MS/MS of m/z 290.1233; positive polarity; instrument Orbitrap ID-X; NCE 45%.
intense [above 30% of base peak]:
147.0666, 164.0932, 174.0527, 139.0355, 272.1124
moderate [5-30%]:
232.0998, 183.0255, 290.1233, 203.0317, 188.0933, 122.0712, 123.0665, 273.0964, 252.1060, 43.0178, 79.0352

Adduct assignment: [M+H]+
Losses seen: H2O (water) to 272.1124
Identify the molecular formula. C11H14F3N5O
Q: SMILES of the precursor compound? Cc1nc(NC(CO)CC(F)(F)F)c2cnn(C)c2n1
